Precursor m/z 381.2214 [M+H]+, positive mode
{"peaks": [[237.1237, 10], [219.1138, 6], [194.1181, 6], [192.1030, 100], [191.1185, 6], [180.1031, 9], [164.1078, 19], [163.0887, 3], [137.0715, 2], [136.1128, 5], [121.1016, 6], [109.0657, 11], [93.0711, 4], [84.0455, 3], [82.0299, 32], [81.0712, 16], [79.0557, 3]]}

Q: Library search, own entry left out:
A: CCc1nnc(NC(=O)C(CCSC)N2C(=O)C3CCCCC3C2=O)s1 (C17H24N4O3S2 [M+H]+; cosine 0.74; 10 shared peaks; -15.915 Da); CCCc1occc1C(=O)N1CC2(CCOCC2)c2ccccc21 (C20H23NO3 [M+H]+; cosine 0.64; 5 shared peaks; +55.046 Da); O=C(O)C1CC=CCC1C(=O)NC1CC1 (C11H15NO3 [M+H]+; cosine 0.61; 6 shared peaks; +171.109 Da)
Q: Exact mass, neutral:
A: 380.2134
Q: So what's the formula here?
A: C20H32N2O3S
Q: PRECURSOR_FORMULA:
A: C20H33N2O3S+
Q: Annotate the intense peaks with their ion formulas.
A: 192.1030 C11H14NO2+; 164.1078 C10H14NO+; 109.0657 C7H9O+; 82.0299 C4H4NO+; 81.0712 C6H9+
Q: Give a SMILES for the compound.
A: CSCCC(C(=O)NC1CCCCCC1)N1C(=O)C2CCCCC2C1=O
Q: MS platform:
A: Bruker timsTOF Pro 2
Q: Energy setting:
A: 60 eV
Q: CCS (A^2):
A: 194.4
